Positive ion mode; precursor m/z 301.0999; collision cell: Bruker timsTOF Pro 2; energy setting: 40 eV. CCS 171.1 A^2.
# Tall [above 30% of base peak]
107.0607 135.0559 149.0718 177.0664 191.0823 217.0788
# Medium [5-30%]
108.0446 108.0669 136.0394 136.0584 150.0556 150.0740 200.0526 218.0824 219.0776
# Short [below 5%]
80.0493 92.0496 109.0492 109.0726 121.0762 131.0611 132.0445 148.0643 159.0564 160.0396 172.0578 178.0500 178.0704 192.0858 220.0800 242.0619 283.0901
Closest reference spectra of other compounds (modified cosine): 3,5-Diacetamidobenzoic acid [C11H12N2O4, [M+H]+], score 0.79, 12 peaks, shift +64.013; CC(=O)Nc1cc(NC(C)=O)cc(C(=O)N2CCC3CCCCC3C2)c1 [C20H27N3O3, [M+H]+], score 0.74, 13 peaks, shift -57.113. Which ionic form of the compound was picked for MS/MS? [M+H]+. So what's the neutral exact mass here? 300.0922. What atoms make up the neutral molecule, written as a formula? C13H14F2N2O4. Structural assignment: O(CC(F)F)C(=O)c1cc(NC(C)=O)cc(NC(C)=O)c1. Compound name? 2,2-difluoroethyl 3,5-diacetamidobenzoate.
